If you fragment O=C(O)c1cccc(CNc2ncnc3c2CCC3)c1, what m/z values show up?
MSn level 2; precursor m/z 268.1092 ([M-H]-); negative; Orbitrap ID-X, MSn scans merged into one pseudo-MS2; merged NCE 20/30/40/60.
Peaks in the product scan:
• (268.109, 36.8) (C15H14N3O2-)
• (224.119, 74.4) (C14H14N3-)
• (165.054, 5.0)
• (134.072, 68.8) (C7H8N3-)
• (133.065, 67.3) (C7H7N3-)
• (132.057, 98.5) (C7H6N3-)
• (118.041, 3.7) (C6H4N3-)
• (107.061, 4.0) (C6H7N2-)
• (105.046, 7.0) (C6H5N2-)
• (90.035, 100.0) (C6H4N-)
• (79.030, 4.3) (C4H3N2-)
• (66.035, 7.5)
• (50.003, 7.6)
